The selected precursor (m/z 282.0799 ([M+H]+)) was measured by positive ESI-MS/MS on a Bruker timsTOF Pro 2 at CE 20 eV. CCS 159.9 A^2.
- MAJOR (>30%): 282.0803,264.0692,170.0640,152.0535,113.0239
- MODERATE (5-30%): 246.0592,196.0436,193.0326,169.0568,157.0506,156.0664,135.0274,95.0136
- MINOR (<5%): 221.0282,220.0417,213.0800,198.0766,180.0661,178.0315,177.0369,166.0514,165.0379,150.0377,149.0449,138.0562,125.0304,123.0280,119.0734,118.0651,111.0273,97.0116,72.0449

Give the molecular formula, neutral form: C13H15NO4S
Propose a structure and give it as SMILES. O=C(O)C1(C(=O)N2CCOC(c3cccs3)C2)CC1
